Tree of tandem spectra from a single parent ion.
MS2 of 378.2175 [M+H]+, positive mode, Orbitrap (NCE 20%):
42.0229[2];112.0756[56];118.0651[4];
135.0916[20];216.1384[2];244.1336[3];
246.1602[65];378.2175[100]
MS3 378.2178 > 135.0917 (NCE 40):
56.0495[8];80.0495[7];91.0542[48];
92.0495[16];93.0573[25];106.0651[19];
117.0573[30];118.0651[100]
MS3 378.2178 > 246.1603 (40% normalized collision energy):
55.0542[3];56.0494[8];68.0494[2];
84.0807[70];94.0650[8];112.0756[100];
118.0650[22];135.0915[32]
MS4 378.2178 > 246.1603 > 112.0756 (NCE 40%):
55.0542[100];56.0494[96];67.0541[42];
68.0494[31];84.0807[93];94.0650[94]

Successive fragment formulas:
C23H28N3O2+ -(C15H17NO2)-> C8H11N2+
C23H28N3O2+ -(C9H8O)-> C14H20N3O+ -(C8H10N2)-> C6H10NO+
Chemical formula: C23H27N3O2
Predicted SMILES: O=C(NC1CC1c1cccnc1)C1CCN(C(=O)CCc2ccccc2)CC1
